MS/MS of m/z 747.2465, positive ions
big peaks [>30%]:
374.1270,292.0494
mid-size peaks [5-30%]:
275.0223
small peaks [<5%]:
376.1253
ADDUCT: [2M+H]+
FORMULA: C19H20ClN3O3
FRAGMENTS: 374.1270 C19H21ClN3O3+; 275.0223 C13H8ClN2O3+
GROUPS: amide, benzene ring, pyridine, aryl chloride
SMILES: O=C(Nc1ccc(Cl)c(C(=O)NC2CCCCC2)c1)c1cc[nH]c(=O)c1
INSTRUMENT: Bruker timsTOF Pro 2
COLLISION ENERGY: 40 eV
CCS: 276.9
